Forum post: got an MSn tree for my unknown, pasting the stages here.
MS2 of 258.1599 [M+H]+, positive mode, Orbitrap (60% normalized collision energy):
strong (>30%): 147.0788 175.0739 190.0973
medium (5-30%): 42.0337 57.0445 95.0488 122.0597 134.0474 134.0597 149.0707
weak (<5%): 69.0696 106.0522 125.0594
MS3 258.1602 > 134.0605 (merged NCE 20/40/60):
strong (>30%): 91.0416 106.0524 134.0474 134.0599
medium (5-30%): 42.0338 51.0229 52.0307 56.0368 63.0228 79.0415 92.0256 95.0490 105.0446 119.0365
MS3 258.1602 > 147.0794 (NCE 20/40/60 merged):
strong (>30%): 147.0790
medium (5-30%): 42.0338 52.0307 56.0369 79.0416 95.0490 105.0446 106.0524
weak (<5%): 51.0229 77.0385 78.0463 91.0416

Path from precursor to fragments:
C15H20N3O+ -(C7H11O)-> C8H9N3+
1. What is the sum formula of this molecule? C15H19N3O
2. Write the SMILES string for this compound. COc1ccc(-c2nc(C)nn2C2CCCC2)cc1
